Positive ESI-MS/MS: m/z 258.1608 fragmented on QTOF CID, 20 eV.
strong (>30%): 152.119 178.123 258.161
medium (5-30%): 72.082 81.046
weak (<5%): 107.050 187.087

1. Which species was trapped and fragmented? [M+H]+
2. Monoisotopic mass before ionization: 257.1528
3. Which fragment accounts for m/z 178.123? C11H16NO+
4. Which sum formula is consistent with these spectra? C15H19N3O
5. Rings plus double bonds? 8
6. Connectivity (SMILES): CC1(C)CN(Cc2c[nH]cn2)Cc2ccccc2O1
